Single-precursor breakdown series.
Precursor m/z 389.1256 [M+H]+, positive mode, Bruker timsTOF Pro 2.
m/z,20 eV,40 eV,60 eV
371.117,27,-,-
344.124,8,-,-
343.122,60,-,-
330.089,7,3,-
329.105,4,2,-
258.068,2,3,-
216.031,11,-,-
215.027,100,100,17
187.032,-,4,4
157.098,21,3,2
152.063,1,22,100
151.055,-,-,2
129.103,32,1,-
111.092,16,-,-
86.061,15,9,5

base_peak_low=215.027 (C13H8ClO+); base_peak_high=152.063 (C12H8+)
Fragments: 371.117 C20H20ClN2O3+, 343.122 C19H20ClN2O2+, 215.027 C13H8ClO+, 157.098 C7H13N2O2+, 152.063 C12H8+, 129.103 C6H13N2O+, 111.092 C6H11N2+, 86.061 C4H8NO+
Formula: C20H21ClN2O4
Smiles: CC(=O)NCCN(C(=O)c1cc(-c2ccccc2)ccc1Cl)C(C)C(=O)O
